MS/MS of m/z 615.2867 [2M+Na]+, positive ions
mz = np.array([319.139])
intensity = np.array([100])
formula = C13H20N4O4
instrument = Bruker timsTOF Pro 2
collision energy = 40 eV
ccs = 245.3
